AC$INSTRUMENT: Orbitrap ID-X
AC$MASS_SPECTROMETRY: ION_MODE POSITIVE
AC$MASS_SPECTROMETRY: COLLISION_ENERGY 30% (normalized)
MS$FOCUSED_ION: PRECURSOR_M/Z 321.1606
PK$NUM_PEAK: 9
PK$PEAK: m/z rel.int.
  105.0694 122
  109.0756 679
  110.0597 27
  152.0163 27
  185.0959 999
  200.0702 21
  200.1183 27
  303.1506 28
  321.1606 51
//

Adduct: [M+H]+
Candidate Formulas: C18H25O3P (-2.5 ppm), C20H20N2O2 (+2.6 ppm), C12H24N4O4S (+4.7 ppm); 20 CHNOPSFCl formulas within 5 ppm
Formula: C20H20N2O2
Smiles: C(NC(=O)C(C)c1ccc2cc(OC)ccc2c1)c1ccccn1
Name: 2-(6-methoxy-2-naphthyl)-N-(2-pyridinylmethyl)propanamide
